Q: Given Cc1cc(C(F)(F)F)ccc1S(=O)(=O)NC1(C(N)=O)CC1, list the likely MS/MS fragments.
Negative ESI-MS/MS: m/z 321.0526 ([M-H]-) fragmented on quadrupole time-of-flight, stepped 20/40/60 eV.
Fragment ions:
m/z, intensidade, atribuição
321.0523, 100, C12H12F3N2O3S-
278.0460, 5, C11H11F3NO2S-
257.0911, 30, 
223.0047, 38, C8H6F3O2S-
175.0397, 7, 
174.0533, 17, 
167.0678, 2, 
159.0429, 85, C8H6F3-
154.0471, 8, 
CCS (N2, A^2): 174.0
